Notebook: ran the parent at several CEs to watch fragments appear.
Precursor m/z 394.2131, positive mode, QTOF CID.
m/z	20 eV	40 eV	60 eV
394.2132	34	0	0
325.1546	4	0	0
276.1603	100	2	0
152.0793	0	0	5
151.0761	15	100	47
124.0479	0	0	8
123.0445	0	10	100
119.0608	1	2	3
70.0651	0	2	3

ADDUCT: [M+H]+
FRAGMENTS: 276.1603 C16H22NO3+; 151.0761 C9H11O2+
FORMULA: C23H27N3O3
SMILES: CCOc1cc(CN2CCCC2c2nc3ccccc3[nH]2)ccc1OC(=O)CC
NAME: 4-{[2-(1H-1,3-benzodiazol-2-yl)pyrrolidin-1-yl]methyl}-2-ethoxyphenyl propanoate
